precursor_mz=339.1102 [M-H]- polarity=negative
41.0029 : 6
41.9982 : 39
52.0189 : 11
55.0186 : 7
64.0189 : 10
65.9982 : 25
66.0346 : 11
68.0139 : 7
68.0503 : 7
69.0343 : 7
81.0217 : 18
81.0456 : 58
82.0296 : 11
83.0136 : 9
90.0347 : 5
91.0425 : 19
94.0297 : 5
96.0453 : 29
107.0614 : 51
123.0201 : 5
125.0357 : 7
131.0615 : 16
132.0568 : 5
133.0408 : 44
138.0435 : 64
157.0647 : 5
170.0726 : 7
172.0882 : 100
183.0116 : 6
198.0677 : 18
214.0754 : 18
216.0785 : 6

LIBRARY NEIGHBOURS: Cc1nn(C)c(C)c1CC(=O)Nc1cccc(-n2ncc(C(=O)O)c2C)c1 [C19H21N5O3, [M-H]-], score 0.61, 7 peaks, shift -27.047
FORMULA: C17H16N4O4
PRECURSOR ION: C17H15N4O4-
FRAGMENTS: 172.0882 C10H10N3-; 138.0435 C6H6N2O2-; 96.0453 C5H6NO-; 81.0456 C4H5N2-; 41.9982 CNO-
DIAGNOSTIC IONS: 41.9982 = cyanate
SMILES: Cc1noc(C)c1C(=O)Nc1cccc(-n2ncc(C(=O)O)c2C)c1
INSTRUMENT: Orbitrap ID-X
COLLISION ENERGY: 60% (normalized)
